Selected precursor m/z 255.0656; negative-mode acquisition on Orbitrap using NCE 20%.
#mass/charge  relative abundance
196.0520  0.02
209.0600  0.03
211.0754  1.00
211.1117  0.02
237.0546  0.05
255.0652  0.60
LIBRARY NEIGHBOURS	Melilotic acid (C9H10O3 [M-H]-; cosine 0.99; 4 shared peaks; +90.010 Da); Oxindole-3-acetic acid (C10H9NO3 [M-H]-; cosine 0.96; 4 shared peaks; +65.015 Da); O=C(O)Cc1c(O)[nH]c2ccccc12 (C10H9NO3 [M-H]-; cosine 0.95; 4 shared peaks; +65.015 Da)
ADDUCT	[M-H]-
NEUTRAL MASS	256.0736
CANDIDATE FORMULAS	C7H16N2O6S (-0.1 ppm), C9H13N4O3P (+1.4 ppm), C16H13FS (+2.6 ppm), C15H12O4 (-2.7 ppm), C5H14Cl2N8 (+4.0 ppm); 14 CHNOPSFCl formulas within 5 ppm
FORMULA	C15H12O4
FRAGMENTS	237.0546 C15H9O3-, 211.0754 C14H11O2-
CLASS	Organoheterocyclic compounds > Benzopyrans > 2-benzopyrans
NP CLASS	Shikimates and Phenylpropanoids; Coumarins; Isocoumarins
SMILES	O=C1OC(c2ccc(O)cc2)Cc2cccc(O)c21
NAME	Hydrangenol
MAIN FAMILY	Hydrangeaceae
